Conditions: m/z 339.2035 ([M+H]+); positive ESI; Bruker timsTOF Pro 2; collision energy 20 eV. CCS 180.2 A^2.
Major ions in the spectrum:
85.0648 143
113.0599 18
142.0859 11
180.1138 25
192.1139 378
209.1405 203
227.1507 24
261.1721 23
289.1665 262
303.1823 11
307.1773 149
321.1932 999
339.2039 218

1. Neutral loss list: H2O (water) to 321.1932
2. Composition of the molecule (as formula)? C16H26N4O4
3. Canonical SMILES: COC1(C(=O)NCC2CC(c3nn(C)c(=O)n3C)CC2O)CCC1
